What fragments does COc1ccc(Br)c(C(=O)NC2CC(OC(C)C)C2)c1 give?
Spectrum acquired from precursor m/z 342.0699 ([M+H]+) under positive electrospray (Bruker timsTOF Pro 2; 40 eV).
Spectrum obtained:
212.9550 ... 100
184.9600 ... 27
169.9369 ... 8
154.9497 ... 7
78.0472 ... 3
